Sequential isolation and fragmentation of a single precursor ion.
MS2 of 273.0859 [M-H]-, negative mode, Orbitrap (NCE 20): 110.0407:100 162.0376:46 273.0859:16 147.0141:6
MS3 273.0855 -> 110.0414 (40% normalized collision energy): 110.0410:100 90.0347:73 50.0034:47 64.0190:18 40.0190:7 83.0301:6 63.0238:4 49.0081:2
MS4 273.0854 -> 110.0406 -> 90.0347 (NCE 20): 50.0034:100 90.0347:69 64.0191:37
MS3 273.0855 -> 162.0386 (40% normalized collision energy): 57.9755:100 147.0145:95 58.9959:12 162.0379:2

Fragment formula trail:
C15H14FN2S- -(C9H9NS)-> C6H5FN- -(FH)-> C6H4N-
C15H14FN2S- -(C6H6FN)-> C9H8NS-
Q: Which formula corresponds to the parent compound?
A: C15H15FN2S
Q: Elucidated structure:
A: CC(NC(=S)Nc1ccc(F)cc1)c1ccccc1
